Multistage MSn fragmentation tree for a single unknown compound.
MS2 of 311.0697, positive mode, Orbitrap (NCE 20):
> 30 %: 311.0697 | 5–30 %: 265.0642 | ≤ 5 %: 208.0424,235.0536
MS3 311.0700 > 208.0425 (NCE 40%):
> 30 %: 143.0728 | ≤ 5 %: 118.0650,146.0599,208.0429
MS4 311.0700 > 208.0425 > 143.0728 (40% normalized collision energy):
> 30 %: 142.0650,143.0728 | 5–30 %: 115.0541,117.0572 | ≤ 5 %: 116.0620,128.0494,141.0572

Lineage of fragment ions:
C13H15N2O5S+ -(C3H5NO3)-> C10H10NO2S+ -(HO2S)-> C10H9N+
- Determine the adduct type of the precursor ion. [M+H]+
- Which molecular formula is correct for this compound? C13H14N2O5S
- Which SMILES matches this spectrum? Cc1ccc(S(=O)(=O)NCC(O)C(=O)O)c2cccnc12
- Compound: (2S)-2-hydroxy-3-(8-methylquinoline-5-sulfonamido)propanoic acid
